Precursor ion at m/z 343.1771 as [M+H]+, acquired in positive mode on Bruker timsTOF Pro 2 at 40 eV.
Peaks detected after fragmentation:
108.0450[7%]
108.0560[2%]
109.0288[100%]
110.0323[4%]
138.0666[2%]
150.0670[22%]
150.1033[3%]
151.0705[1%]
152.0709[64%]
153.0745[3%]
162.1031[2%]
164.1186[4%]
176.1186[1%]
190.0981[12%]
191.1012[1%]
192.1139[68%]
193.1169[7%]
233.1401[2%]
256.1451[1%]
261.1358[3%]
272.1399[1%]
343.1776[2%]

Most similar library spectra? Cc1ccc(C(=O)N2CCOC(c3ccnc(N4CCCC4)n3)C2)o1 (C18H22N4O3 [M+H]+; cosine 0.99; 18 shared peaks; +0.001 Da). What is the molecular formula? C18H22N4O3. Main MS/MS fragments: 261.1358 C13H17N4O2+; 192.1139 C10H14N3O+; 190.0981 C10H12N3O+; 164.1186 C9H14N3+; 152.0709 C8H10NO2+; 150.0670 C7H8N3O+; 109.0288 C6H5O2+; 108.0450 C6H6NO+. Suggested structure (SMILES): c1(C)ccoc1C(=O)N1CCOC(c2ccnc(N3CCCC3)n2)C1.
